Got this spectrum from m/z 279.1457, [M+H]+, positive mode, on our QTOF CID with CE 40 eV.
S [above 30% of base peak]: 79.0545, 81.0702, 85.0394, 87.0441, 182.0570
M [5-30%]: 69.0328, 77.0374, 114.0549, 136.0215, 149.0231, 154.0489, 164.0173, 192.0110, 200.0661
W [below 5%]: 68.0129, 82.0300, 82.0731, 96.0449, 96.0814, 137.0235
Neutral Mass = 278.1379
Precursor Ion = C13H19N4O3+
Fragments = 182.0570 C7H8N3O3+, 87.0441 C4H7O2+, 81.0702 C6H9+
Formula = C13H18N4O3
Rdbe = 7
Groups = amide, alcohol
Smiles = C1=CCC(C)(NC(=O)c2cn(C3COCC3O)nn2)C1
